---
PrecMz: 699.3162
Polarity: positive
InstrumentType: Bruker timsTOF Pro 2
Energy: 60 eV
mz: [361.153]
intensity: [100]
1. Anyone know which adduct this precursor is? [2M+Na]+
2. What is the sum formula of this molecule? C20H22N2O3
3. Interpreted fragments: 361.153 C20H22N2NaO3+
